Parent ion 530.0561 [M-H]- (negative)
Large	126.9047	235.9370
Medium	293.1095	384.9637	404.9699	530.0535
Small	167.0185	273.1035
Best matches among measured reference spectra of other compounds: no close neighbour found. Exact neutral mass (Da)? 531.0631. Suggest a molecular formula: C21H21F3IN3O2. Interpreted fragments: 235.9370 C6H4FIN-; 126.9047 I-. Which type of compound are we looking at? Benzene and substituted derivatives / Benzoic acids and derivatives. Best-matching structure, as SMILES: O=C(c1ccc(F)c(F)c1Nc1ccc(I)cc1F)N1CC(O)(C2CCCCN2)C1. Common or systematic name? Cobimetinib. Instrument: Orbitrap ID-X, MSn scans merged into one pseudo-MS2. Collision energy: merged NCE 20/30/40/60.
